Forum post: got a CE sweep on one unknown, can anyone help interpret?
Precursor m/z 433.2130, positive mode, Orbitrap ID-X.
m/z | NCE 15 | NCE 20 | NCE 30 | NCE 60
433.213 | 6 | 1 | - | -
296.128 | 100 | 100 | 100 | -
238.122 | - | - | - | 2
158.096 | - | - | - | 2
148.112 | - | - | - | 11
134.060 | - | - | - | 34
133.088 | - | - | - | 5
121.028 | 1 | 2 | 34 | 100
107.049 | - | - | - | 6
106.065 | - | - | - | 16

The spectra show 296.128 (C18H18NO3+) as the strongest signal at low energy, with 121.028 (C7H5O2+) taking its place at high energy.
Question: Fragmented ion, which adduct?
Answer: [M+H]+
Question: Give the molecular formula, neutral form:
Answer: C26H28N2O4
Question: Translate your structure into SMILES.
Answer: CCOc1ccccc1NC(=O)c1ccc(OCC(=O)Nc2ccccc2C(C)C)cc1
